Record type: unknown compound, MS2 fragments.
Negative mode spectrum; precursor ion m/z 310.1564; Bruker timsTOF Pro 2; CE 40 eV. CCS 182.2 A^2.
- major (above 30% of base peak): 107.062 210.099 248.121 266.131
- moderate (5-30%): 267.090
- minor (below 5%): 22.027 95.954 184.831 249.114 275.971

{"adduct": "[M-H]-", "formula": "C18H21N3O2", "groups": "amide, benzene ring, pyrazole", "name": "rac-2-[(5R,7S)-5,7-dimethyl-1H,4H,5H,7H-pyrano[3,4-c]pyrazole-3-carbonyl]-1,2,3,4-tetrahydroisoquinoline", "smiles": "C(=O)(c1n[nH]c2c1CC(C)OC2C)N1CCc2ccccc2C1"}
